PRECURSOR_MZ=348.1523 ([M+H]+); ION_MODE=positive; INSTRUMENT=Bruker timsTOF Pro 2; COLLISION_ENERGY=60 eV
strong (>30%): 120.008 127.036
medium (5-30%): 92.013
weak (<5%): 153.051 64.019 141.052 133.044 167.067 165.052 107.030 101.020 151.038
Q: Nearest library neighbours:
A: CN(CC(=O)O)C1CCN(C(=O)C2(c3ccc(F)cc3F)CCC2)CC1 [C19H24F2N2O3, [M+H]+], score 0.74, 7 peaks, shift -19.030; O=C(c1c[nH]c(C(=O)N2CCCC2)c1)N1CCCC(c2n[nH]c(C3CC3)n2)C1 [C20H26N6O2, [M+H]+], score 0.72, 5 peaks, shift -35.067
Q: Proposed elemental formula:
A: C18H19F2N3O2
Q: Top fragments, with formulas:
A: 127.036 C7H5F2+; 120.008 C6H2NO2+; 92.013 C5H2NO+
Q: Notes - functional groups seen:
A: amide; benzene ring; piperidine; aryl fluoride
Q: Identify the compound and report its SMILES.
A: NC(=O)c1cc(C(=O)N2CCC(Cc3ccc(F)c(F)c3)CC2)c[nH]1
